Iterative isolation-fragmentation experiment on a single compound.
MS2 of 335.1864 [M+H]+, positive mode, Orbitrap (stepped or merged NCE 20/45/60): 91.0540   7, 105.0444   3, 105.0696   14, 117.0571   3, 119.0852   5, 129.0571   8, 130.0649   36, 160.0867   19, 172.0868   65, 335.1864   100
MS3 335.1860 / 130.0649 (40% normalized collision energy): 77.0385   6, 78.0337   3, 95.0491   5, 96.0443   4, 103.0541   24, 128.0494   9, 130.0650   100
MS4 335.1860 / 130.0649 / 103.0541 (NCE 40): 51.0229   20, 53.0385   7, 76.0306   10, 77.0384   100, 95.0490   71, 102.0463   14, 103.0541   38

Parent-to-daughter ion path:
C20H23N4O+, minus C11H15N3O gives C9H8N+, minus CHN gives C8H7+
1. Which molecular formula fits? C20H22N4O
2. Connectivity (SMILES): CCC(C(=O)NCc1cc(-c2ccccn2)nn1C)c1ccccc1
